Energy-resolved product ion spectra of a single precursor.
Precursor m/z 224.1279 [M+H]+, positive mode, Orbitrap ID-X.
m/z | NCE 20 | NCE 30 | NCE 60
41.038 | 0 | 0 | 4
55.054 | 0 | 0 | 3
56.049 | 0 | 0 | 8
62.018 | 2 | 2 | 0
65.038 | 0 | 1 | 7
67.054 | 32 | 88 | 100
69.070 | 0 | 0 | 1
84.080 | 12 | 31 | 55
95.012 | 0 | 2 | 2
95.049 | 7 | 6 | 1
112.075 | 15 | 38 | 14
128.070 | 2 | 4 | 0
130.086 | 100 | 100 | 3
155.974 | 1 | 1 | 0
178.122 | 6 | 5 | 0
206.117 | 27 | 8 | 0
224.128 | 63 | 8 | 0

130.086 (C6H12NO2+) is most intense at low collision energy but is overtaken by 67.054 (C5H7+) at high collision energy.
Which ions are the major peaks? 206.117 C12H16NO2+, 130.086 C6H12NO2+, 112.075 C6H10NO+, 84.080 C5H10N+, 67.054 C5H7+. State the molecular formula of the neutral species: C12H17NO3. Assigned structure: O=C(O)C1CCCN(C(=O)C2CC=CC2)C1.
